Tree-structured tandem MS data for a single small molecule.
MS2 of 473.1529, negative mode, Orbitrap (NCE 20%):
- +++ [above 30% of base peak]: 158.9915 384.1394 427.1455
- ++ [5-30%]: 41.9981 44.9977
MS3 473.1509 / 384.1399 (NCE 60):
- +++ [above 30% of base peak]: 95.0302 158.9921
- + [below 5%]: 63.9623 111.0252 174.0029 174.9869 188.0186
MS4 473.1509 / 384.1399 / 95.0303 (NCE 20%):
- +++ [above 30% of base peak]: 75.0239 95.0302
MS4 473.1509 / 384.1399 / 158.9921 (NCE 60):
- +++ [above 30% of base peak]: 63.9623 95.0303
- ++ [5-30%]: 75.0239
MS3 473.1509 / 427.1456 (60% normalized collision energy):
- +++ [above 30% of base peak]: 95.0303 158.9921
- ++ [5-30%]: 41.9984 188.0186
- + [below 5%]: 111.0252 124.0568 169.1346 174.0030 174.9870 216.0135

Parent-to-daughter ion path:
C19H26FN4O7S-, minus C2H3NO3 gives C17H23FN3O4S-, minus C11H19N3O4S gives C6H4F-
C19H26FN4O7S-, minus C2H3NO3 gives C17H23FN3O4S-, minus C11H19N3O2 gives C6H4FO2S-
C19H26FN4O7S-, minus CH2O2 gives C18H24FN4O5S-
- Adduct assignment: [M+HCOO]-
- Determine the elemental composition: C18H25FN4O5S
- Report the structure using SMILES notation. NC(=O)N1CCCC(CNC(=O)C2CC(O)CN2S(=O)(=O)c2ccc(F)cc2)C1
